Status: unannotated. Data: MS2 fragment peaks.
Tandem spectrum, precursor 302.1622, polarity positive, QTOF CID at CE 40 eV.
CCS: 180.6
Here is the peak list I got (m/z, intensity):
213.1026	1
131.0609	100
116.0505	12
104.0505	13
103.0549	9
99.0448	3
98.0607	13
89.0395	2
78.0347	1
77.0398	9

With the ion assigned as [M+H]+, the free molecule has mass 302.1622 - 1.0073 = 301.1549.
Of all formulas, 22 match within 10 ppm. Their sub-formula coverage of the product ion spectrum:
C15H19N5O2 +3.5 ppm, 100%
C10H17F2N9 -8.5 ppm, 98%
C20H19N3 -9.9 ppm, 90%
m/z 99.0448 unexplained by C10H17F2N9; explained by C15H19N5O2 as C5H7O2+.
Record: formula C15H19N5O2; mass accuracy +3.5 ppm; RDBE 9; chosen by fragment support.
Which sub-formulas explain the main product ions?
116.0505 C8H6N+, loss of C7H14N4O2
104.0505 C7H6N+, loss of C8H14N4O2
98.0607 C5H8NO+, loss of C10H12N4O
77.0398 C6H5+, loss of C9H15N5O2; phenyl
Annotated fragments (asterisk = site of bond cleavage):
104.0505 *NCc1ccc(*)cc1
98.0607 *NC(=O)C1CC(*)C1
77.0398 *c1ccc(*)cc1
ID: n1nnc(-c2ccc(CNC(=O)C3CC(OCC)C3)cc2)[nH]1  FORMULA: C15H19N5O2
